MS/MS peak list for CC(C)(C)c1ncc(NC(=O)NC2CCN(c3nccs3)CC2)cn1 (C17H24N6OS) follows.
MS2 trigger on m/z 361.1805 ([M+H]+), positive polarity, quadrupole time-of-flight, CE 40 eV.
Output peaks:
large (over 30%): [178.0985 [C9H12N3O+]]
medium (5 to 30%): [113.0175 [C4H5N2S+],163.0751,167.0647 [C8H11N2S+],210.0705 [C9H12N3OS+]]
small (up to 5%): [137.0720,139.0329 [C6H7N2S+],152.1194 [C8H14N3+],184.0913 [C8H14N3S+]]
Ion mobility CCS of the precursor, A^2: 196.6
